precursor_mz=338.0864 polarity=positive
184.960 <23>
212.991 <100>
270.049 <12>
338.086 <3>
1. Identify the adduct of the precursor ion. [M+H]+
2. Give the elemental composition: C15H20BrN3O
3. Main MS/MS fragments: 270.049 C12H17BrNO+, 212.991 C9H10BrO+, 184.960 C7H6BrO+
4. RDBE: 7
5. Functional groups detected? secondary amine; benzene ring; imidazole; aryl bromide
6. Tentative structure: CCOc1ccc(CNCCCn2ccnc2)cc1Br
7. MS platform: Orbitrap ID-X
8. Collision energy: NCE 30
